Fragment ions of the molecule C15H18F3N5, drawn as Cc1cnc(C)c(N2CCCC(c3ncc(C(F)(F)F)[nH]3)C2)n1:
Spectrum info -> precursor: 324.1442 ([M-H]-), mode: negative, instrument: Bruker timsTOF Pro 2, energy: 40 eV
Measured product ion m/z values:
mz=324.1452 int=100 = C15H17F3N5-, mz=148.0253 int=48 = C5H3F3N2-, mz=264.1266 int=17 = C15H14N5-, mz=122.0718 int=15 = C6H8N3-, mz=189.0647 int=14 = C8H8F3N2-, mz=284.1318 int=9 = C15H15FN5-, mz=161.0334 int=9 = C6H4F3N2-, mz=201.0642 int=7 = C9H8F3N2-, mz=216.0753 int=7 = C9H9F3N3-, mz=149.0518 int=6 = C8H6FN2-, mz=169.0575 int=6 = C8H7F2N2-, mz=174.0411 int=6 = C7H5F3N2-, mz=187.0494 int=4 = C8H6F3N2-, mz=148.0873 int=3 = C8H10N3-, mz=88.0004 int=3, mz=237.1150 int=3 = C14H13N4-, mz=143.0421 int=2 = C6H5F2N2-
